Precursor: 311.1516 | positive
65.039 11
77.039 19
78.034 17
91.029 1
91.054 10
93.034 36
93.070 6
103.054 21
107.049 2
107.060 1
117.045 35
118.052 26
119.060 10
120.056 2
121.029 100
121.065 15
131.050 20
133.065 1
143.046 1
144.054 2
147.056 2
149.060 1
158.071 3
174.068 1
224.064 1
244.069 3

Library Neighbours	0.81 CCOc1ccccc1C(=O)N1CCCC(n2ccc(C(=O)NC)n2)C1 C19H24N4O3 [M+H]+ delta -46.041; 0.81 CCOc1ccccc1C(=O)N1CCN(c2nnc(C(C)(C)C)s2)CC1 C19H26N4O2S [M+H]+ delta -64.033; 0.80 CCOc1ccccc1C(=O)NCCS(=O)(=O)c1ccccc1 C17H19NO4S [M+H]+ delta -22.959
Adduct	[M+H]+
Neutral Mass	310.1430
Formula	C17H18N4O2
Groups	amide, benzene ring, pyridine
Smiles	CCOc1ccccc1C(=O)N(C)Cc1nnc2ccccn12
Instrument	Bruker timsTOF Pro 2
Collision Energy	60 eV
Ccs	171.2
